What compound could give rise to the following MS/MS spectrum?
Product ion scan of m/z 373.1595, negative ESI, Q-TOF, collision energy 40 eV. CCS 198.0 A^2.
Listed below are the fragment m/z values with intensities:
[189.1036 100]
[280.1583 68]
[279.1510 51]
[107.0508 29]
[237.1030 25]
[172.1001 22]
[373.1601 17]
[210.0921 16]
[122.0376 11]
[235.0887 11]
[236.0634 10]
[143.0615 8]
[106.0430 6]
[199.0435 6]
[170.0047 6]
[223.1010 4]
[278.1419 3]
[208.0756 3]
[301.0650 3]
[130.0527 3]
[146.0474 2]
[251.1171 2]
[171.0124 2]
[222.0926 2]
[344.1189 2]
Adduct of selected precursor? [M-H]-. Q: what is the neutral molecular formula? C20H26N2O3S. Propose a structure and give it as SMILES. c12c(cccc1NS(=O)(=O)c1ccc(OCC)c(C)c1)CN(CCC)C2.
